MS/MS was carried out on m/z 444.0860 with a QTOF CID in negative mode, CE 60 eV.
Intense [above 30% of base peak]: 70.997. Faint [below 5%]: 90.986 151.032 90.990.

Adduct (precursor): [M-H]-
Candidate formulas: C21H20FN3O3S2 (+0.6 ppm), C22H20ClNO7 (+1.0 ppm), C23H18F3NO3S (-6.0 ppm), C27H12F5N (+9.6 ppm); 294 CHNOPSFCl formulas within 10 ppm
Formula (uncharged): C21H20FN3O3S2
double_bond_equivalents: 13
Notes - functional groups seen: amide; aniline nitrogen; sulfonamide; benzene ring; thiazole; aryl fluoride
Candidate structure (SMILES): Cc1nc(Cc2ccccc2)sc1C(=O)Nc1ccc(F)c(N2CCCS2(=O)=O)c1
